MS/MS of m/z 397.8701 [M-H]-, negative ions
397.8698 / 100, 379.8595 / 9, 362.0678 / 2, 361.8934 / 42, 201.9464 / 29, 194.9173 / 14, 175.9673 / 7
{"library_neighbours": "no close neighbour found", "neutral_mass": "398.8790", "formula": "C13H6Cl5NO3", "class": "Benzene and substituted derivatives / Anilides", "smiles": "O=C(Nc1cc(Cl)cc(Cl)c1O)c1c(O)c(Cl)cc(Cl)c1Cl", "name": "Oxyclozanide", "instrument": "Orbitrap ID-X", "collision_energy": "NCE 20%"}
